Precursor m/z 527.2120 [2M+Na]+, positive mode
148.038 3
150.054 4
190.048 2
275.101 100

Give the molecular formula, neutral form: C12H16N2O4. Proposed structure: n1(C)cccc1C(=O)N1CCOCC1CC(=O)O. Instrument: Bruker timsTOF Pro 2. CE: 40 eV. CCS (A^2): 212.5.
